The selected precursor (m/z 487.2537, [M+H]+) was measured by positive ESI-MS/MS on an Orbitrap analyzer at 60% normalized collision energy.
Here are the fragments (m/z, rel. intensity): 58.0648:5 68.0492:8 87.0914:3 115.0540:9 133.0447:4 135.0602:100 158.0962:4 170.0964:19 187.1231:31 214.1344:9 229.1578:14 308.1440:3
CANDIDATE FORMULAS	C26H35FN4O2S (-0.1 ppm), C23H41F3O3S2 (+3.1 ppm), C21H38N6O3S2 (+3.6 ppm); 90 CHNOPSFCl formulas within 5 ppm
FORMULA	C26H35FN4O2S
FRAGMENTS	214.1344 C13H16N3+, 187.1231 C12H15N2+, 170.0964 C12H12N+, 158.0962 C11H12N+, 135.0602 C9H8F+, 115.0540 C9H7+, 68.0492 C4H6N+, 58.0648 C3H8N+
GROUPS	tertiary amine, aniline nitrogen, sulfonamide, benzene ring, piperazine, pyrrolidine, aryl fluoride
SMILES	CN(C)C1CN(C2CCc3cccc(F)c32)CC1c1ccc(N2CCN(S(C)(=O)=O)CC2)cc1
